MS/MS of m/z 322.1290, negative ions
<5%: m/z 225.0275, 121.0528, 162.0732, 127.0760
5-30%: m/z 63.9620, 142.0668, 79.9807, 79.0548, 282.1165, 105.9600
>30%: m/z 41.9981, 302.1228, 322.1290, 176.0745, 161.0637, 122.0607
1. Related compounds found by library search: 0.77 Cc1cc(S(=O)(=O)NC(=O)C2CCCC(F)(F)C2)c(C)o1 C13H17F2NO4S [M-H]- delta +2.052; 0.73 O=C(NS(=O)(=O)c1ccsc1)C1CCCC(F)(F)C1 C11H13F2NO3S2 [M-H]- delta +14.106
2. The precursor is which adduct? [M-H]-
3. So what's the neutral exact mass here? 323.1367
4. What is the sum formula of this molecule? C14H23F2NO3S
5. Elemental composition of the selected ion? C14H22F2NO3S-
6. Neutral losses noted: FH (hydrogen fluoride) to 302.1228
7. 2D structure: O=C(NS(=O)(=O)CC1CCCCC1)C1CCCC1C(F)F
8. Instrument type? Orbitrap ID-X
9. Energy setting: 45% (normalized)
